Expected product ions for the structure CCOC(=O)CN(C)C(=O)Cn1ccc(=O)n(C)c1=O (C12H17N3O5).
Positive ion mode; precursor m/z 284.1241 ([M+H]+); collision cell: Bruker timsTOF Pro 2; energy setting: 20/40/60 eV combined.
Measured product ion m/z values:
82.0288 <0.61> "C4H4NO+" | 96.0088 <0.03> "C4H2NO2+" | 102.0554 <0.08> "C4H8NO2+" | 109.0765 <0.03> | 118.0866 <0.07> "C5H12NO2+" | 127.0500 <0.03> "C5H7N2O2+" | 130.0501 <0.04> "C5H8NO3+" | 139.0508 <0.98> "C6H7N2O2+" | 167.0457 <1.00> "C7H7N2O3+" | 284.1249 <0.09> "C12H18N3O5+"
CCS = 167.3
